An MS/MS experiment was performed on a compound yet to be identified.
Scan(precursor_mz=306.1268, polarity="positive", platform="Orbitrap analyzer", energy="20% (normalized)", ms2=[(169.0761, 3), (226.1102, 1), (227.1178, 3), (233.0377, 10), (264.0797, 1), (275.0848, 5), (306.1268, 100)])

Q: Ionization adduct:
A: [M+H]+
Q: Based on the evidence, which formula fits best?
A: C15H19N3O2S
Q: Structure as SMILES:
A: CNS(=O)(=O)c1cccnc1Nc1cccc(C(C)C)c1
